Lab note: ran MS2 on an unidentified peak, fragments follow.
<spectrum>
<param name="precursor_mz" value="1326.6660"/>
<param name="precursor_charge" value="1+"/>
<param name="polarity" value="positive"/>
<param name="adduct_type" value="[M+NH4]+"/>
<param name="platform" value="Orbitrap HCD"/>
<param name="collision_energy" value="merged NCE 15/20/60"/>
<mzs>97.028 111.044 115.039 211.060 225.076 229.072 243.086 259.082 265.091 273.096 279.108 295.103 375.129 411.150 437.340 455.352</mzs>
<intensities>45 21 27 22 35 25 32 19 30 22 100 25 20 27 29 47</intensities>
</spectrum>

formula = C62H100O29
smiles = CC1OC(OC2C(OC(=O)C34CCC(C)(C)CC3C3=CCC5C6(C)CCC(OC7OC(COC8OCC(O)C(O)C8O)C(O)C(O)C7O)C(C)(C)C6CCC5(C)C3(C)CC4O)OCC(O)C2O)C(O)C(O)C1OC1OCC(O)C(OC2OCC(O)C(O)C2O)C1O
name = Astersaponin F
reported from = Aster tataricus
